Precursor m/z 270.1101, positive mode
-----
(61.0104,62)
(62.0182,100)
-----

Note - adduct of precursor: [M+Na]+
What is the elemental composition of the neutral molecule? C14H17NO3
Calc. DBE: 7
MS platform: Orbitrap ID-X
CE: NCE 60
